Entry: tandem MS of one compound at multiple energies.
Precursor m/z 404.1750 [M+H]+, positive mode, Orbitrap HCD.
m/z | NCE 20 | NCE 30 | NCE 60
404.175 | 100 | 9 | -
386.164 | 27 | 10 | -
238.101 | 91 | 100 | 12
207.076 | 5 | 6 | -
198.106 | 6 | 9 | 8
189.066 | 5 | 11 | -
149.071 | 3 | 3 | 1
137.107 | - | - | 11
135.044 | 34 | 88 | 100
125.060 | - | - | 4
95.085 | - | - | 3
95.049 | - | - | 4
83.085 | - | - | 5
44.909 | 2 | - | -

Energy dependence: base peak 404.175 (C19H26N5O3S+) at low CE -> 135.044 (C8H7O2+) at high CE.
Formula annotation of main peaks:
386.164 C19H24N5O2S+; 238.101 C11H16N3OS+; 189.066 C10H9N2O2+; 135.044 C8H7O2+
Which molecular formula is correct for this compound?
C19H25N5O3S
Annotated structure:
COc1ccc(C(=O)NNC(=O)CSc2nnc(C3CCCCC3)n2C)cc1
